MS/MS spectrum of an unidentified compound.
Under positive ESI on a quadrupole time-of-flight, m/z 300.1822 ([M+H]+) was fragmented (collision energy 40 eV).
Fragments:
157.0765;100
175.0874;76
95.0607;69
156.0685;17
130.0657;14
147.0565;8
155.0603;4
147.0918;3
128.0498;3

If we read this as [M+H]+, the neutral should be 300.1822 - 1.0073 = 299.1749 Da.
Within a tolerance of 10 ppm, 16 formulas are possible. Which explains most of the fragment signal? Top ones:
C8H23ClFN9 +0.1 ppm, 30%
C16H21N5O +1.0 ppm, 100%
C13H22FN5O2 -2.8 ppm, 33%
C8H25N7O3S +3.2 ppm, 42%
m/z 130.0657 fits C16H21N5O (as C9H8N+) and rules out C8H25N7O3S.
Taking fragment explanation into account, C16H21N5O ranks highest (+1.0 ppm; RDBE 9).
Candidate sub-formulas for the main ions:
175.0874 C10H11N2O+, loss of C6H11N3
157.0765 C10H9N2+, loss of C6H13N3O
156.0685 C10H8N2+, loss of C6H14N3O
155.0603 C10H7N2+, loss of C6H15N3O
147.0565 C8H7N2O+, loss of C8H15N3
130.0657 C9H8N+, loss of C7H14N4O
95.0607 C5H7N2+, loss of C11H15N3O
Annotated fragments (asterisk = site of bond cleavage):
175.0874 *C(=O)c1cccnc1N1CCCC1
147.0565 *CN(C)C(=O)c1cccnc1*
95.0607 *Cc1cnn(C)c1
Matched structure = N-methyl-N-[(1-methyl-1H-pyrazol-4-yl)methyl]-2-(pyrrolidin-1-yl)pyridine-3-carboxamide, C16H21N5O, CN(Cc1cnn(C)c1)C(=O)c1cccnc1N1CCCC1
